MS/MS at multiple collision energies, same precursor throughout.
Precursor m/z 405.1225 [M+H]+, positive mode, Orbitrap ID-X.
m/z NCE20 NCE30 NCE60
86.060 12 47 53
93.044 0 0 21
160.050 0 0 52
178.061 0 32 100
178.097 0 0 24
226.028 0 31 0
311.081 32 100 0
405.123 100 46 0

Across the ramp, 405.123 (C18H21N4O5S+) is the base peak at the low end and 178.061 (C8H8N3O2+) at the high end.
formula: C18H20N4O5S
smiles: O=c1n(CCOc2ccccc2)nc2ccc(S(=O)(=O)N3CCOCC3)cn12
